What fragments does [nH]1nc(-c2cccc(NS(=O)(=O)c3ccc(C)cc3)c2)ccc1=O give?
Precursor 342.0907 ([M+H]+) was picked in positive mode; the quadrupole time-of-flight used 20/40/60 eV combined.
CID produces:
91.0548;0.03|103.0549;0.04|105.0577;0.06|130.0660;0.19|131.0651;0.18|134.0485;0.05|159.0562;0.05|160.0642;0.65|172.0517;0.05|186.0670;0.16|187.0749;0.93|342.0914;1.00
CCS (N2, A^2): 183.4
